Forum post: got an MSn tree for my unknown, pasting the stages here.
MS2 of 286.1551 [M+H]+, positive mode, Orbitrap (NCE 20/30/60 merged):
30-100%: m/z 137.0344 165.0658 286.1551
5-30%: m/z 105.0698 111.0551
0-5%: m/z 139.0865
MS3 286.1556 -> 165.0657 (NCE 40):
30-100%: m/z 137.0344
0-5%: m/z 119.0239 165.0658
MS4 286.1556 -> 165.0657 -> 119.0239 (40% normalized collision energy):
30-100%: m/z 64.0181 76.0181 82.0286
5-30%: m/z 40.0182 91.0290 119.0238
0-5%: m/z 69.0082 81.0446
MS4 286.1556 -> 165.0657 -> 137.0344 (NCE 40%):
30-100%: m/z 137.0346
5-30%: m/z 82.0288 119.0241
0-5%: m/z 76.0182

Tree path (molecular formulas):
C16H20N3O2+ -(C8H11N)-> C8H9N2O2+ -(C2H6O)-> C6H3N2O+
C16H20N3O2+ -(C8H11N)-> C8H9N2O2+ -(C2H4)-> C6H5N2O2+
1. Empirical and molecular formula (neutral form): C16H19N3O2
2. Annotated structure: CCn1cc(NC(=O)NC(C)c2ccccc2)ccc1=O
3. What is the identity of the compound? 3-(1-ethyl-6-oxo-1,6-dihydropyridin-3-yl)-1-[(1S)-1-phenylethyl]urea
